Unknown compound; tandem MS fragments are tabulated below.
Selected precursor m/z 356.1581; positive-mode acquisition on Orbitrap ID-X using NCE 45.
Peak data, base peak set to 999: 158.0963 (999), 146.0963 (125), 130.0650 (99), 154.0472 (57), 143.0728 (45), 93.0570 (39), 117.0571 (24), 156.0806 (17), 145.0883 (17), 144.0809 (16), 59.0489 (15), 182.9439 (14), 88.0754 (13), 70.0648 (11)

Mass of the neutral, [M+H-H2O]+ basis: 356.1581 + 17.0033 = 373.1614 Da
41 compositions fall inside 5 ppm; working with C17H22F3N3O3 (+0.2 ppm; RDBE 7).
Explaining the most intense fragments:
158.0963 C11H12N+, loss of C6H9F3N2O2
154.0472 C5H7F3NO+, loss of C12H14N2O
146.0963 C10H12N+, loss of C7H9F3N2O2
143.0728 C10H9N+, loss of C7H12F3N2O2
130.0650 C9H8N+, loss of C8H13F3N2O2
Explained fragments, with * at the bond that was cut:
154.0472 *C(C)(C)NC(=O)C(F)(F)F
The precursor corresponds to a C17H22F3N3O3 species with structure CC(C)(NC(=O)C(F)(F)F)C(=O)N1CCC(O)(Cc2ccccn2)CC1.
